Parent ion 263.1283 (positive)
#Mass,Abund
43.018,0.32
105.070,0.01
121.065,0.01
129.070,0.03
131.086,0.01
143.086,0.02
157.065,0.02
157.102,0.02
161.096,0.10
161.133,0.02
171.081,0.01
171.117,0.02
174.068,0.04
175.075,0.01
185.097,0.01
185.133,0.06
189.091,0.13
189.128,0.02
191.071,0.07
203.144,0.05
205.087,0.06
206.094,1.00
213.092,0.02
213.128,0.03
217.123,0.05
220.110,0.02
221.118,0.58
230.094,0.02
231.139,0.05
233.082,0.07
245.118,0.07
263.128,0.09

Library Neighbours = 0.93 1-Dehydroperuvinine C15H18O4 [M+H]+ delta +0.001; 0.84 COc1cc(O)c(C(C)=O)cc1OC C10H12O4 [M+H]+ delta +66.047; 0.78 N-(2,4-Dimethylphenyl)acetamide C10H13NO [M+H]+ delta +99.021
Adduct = [M+H]+
Formula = C15H18O4
Precursor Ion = C15H19O4+
Fragments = 221.118 C13H17O3+, 206.094 C12H14O3+, 189.091 C12H13O2+, 161.096 C11H13O+, 43.018 C2H3O+
Groups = ketone; methoxy; benzene ring
Smiles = COc1cc(C(C)=O)c(OC)c2c1OC(C)(C)C=C2
Instrument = Orbitrap ID-X
Collision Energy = 30% (normalized)
